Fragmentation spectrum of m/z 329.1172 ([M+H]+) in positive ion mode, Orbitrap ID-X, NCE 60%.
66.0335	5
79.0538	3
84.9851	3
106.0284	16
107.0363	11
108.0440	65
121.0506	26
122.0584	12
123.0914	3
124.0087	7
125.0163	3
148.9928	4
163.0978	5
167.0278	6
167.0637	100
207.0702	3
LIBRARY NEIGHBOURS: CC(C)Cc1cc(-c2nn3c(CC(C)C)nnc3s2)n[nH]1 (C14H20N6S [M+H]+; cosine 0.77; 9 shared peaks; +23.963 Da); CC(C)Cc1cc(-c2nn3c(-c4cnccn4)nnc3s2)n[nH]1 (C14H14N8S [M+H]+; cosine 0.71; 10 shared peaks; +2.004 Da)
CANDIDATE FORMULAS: C15H16N6OS (-2.2 ppm), C12H22F2N2O2S2 (+2.6 ppm), C16H22Cl2N2O (-3.0 ppm), C8H18F5N4O2P (+3.6 ppm), C17H25ClS2 (+4.0 ppm); 35 CHNOPSFCl formulas within 5 ppm
FORMULA: C15H16N6OS
NAME: 6-(3-isobutyl-1H-pyrazol-5-yl)-3-(2-methyl-3-furyl)[1,2,4]triazolo[3,4-b][1,3,4]thiadiazole
SMILES: s1c(-c2cc(CC(C)C)[nH]n2)nn2c(-c3ccoc3C)nnc12
